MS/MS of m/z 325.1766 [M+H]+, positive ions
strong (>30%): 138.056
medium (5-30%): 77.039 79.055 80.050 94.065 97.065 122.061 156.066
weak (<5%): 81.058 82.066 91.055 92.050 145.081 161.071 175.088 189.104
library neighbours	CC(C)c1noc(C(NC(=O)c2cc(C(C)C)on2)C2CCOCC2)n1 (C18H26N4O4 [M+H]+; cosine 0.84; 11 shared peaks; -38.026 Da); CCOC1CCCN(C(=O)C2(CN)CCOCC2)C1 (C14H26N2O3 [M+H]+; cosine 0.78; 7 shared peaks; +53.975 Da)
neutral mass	324.1685
candidate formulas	C22H22F2 (+1.1 ppm), C17H20N6O (-1.7 ppm), C16H24N2O5 (+2.5 ppm), C15H25N4O2P (-6.8 ppm); 32 CHNOPSFCl formulas within 10 ppm
formula	C16H24N2O5
fragments	138.056 C7H8NO2+, 122.061 C7H8NO+, 94.065 C6H8N+, 79.055 C6H7+, 77.039 C6H5+
groups	carboxylic acid, amide
smiles	CCOC1CC(NC(=O)c2cc(C(C)C)on2)(C(=O)O)C1(C)C
instrument	Bruker timsTOF Pro 2
collision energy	60 eV
ccs	178.4
